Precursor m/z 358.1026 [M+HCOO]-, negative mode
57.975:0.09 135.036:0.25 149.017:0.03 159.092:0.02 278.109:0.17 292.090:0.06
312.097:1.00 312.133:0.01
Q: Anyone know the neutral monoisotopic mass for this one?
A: 313.1049
Q: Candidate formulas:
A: C17H16FN3S (-1.6 ppm), C11H15F4N3O3 (-1.8 ppm), C13H25Cl2NOS (+3.2 ppm); 24 CHNOPSFCl formulas within 5 ppm
Q: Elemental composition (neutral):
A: C17H16FN3S
Q: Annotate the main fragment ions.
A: 312.097 C17H15FN3S-, 292.090 C17H14N3S-, 57.975 CNS-
Q: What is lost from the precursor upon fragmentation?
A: CH2O2 (formic acid from the adduct) to 312.097
Q: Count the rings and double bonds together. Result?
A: 11
Q: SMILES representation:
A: Fc1ccccc1NC(=S)NCCc1c[nH]c2ccccc12
Q: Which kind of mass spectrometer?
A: Orbitrap ID-X
Q: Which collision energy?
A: 15% (normalized)
